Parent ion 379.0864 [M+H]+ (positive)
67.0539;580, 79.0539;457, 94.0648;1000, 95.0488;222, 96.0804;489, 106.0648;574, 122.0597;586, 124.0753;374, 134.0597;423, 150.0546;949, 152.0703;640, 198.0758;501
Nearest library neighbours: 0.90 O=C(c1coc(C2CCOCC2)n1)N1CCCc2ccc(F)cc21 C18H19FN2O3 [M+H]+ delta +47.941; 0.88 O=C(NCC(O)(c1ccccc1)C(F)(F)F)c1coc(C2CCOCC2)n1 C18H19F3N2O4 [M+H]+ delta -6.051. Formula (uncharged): C18H19ClN2O3S. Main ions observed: 152.0703 C8H10NO2+; 150.0546 C8H8NO2+; 122.0597 C7H8NO+; 94.0648 C6H8N+; 67.0539 C5H7+. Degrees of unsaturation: 10. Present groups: amide; thioether; benzene ring; aryl chloride. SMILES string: O=C(c1coc(C2CCOCC2)n1)N1CCCSc2ccc(Cl)cc21. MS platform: Orbitrap ID-X. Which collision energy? NCE 60.
